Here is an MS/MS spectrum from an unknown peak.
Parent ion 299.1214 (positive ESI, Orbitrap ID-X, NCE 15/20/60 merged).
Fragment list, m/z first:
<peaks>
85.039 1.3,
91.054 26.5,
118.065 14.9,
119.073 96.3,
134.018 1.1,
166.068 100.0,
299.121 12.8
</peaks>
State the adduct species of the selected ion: [M+H-H2O]+. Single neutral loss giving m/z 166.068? C8H7NO. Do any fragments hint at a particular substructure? 91.054 = benzyl/tropylium. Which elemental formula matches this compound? C17H20N2O2S. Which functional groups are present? alcohol; urea; thioether; benzene ring. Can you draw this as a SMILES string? CSc1ccc(C(O)CNC(=O)NCc2ccccc2)cc1.
